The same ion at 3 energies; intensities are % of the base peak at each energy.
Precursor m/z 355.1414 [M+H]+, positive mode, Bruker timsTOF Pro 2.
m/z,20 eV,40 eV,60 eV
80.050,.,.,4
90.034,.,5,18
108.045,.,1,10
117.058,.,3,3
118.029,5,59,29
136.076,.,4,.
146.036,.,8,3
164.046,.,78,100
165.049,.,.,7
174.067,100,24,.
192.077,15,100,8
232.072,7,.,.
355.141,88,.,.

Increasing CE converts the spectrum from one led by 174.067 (C9H8N3O+) to one led by 164.046 (C7H6N3O2+).
Based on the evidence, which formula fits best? C18H18N4O4. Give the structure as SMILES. CCn1nnc2cc(C(=O)OCC(=O)Nc3ccc(OC)cc3)ccc21.
